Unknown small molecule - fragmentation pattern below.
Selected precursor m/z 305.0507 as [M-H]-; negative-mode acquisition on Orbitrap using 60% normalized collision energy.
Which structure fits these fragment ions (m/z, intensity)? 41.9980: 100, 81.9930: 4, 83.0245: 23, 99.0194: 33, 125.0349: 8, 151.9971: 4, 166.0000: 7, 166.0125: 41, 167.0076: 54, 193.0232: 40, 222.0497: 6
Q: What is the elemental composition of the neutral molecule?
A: C13H11FN4O2S
Q: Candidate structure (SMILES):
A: C1(N2C(=O)CNC2=O)CN(c2nc3c(F)cccc3s2)C1
